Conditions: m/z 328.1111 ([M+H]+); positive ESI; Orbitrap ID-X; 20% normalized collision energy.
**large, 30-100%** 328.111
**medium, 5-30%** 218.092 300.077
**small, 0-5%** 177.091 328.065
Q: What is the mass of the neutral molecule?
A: 327.1041
Q: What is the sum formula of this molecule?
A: C17H17N3O2S
Q: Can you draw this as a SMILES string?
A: CC1=C(C(=O)Nc2ccccc2)C(c2ccc(C)o2)NC(=S)N1
Q: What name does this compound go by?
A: 6-methyl-4-(5-methyl-2-furyl)-N-phenyl-2-thioxo-1,2,3,4-tetrahydro-5-pyrimidinecarboxamide
